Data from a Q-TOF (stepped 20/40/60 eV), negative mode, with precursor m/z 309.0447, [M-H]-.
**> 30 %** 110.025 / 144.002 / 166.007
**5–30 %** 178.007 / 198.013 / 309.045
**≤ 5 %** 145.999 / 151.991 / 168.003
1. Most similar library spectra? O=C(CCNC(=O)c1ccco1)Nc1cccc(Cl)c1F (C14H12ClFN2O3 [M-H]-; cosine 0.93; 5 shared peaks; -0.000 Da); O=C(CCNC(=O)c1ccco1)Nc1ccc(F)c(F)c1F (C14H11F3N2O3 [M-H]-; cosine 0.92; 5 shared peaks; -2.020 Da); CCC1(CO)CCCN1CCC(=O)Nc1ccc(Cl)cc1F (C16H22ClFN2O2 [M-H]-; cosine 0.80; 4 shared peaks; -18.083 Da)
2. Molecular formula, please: C14H12ClFN2O3
3. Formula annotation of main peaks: 166.007 C8H5ClNO-, 144.002 C6H4ClFN-, 110.025 C5H4NO2-
4. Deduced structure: O=C(CCNC(=O)c1ccco1)Nc1ccc(Cl)cc1F
